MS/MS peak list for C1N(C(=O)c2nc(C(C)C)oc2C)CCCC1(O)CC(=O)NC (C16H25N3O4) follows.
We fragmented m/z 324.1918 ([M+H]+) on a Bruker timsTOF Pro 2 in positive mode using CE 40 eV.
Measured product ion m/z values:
m/z 152.0713 intensidad 100; m/z 82.0662 intensidad 14; m/z 124.0765 intensidad 10; m/z 96.0817 intensidad 5;
m/z 110.0245 intensidad 5; m/z 170.0822 intensidad 4; m/z 138.0923 intensidad 4; m/z 110.0609 intensidad 4;
m/z 81.0706 intensidad 2
Ion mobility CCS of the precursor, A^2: 177.0
